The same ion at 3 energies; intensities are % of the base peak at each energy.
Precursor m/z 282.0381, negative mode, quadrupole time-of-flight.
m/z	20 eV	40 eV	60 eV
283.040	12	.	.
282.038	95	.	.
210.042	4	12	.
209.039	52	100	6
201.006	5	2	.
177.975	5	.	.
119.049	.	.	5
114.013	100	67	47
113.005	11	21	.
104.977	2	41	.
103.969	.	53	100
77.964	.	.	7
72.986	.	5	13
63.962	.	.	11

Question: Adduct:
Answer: [M-H]-
Question: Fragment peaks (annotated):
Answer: 114.013 C3H4N3S-; 63.962 O2S-
Question: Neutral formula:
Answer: C11H13N3O2S2
Question: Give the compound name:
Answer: N-(5-methyl-1,3,4-thiadiazol-2-yl)-2-phenylethane-1-sulfonamide
Question: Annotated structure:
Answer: N(c1nnc(C)s1)S(=O)(=O)CCc1ccccc1
